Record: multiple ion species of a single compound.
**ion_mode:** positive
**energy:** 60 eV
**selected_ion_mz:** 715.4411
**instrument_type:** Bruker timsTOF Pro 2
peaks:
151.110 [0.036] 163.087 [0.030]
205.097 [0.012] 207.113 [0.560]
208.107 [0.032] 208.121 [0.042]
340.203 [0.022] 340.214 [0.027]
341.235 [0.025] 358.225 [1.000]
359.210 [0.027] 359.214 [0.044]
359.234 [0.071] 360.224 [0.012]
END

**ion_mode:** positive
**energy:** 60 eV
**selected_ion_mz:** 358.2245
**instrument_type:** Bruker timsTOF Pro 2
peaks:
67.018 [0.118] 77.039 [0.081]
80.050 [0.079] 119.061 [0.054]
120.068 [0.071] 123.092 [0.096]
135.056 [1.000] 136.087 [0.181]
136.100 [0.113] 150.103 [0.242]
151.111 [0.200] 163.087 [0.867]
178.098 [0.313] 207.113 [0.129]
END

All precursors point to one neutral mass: 357.2169 from 715.4411 as [2M+H]+; 357.2172 from 358.2245 as [M+H]+.
Question: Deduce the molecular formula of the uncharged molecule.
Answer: C19H27N5O2
Question: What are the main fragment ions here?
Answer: from the [2M+H]+ precursor, 358.225 C19H28N5O2+; 208.107 C10H14N3O2+; 207.113 C11H15N2O2+; 163.087 C9H11N2O+
Question: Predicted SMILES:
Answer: CCn1nc(C(=O)NCc2ccnc(N(C)C)c2)c2c1C(C)OC(C)C2
